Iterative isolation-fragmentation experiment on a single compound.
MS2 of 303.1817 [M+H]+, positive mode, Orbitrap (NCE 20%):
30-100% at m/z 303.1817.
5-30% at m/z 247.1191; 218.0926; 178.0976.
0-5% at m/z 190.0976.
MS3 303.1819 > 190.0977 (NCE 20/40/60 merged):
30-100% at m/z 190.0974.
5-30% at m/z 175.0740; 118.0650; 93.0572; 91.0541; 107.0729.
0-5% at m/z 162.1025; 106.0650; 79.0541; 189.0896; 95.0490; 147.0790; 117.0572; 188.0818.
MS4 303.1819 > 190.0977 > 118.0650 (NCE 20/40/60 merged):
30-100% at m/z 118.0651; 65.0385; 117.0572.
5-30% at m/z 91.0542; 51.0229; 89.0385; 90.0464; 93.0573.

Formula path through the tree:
C16H23N4O2+ -(C6H11NO)-> C10H12N3O+
What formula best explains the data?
C16H22N4O2
Predicted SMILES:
Cc1cc(C)c2c(OCC(=O)N3CCC3(C)C)nn(C)c2n1
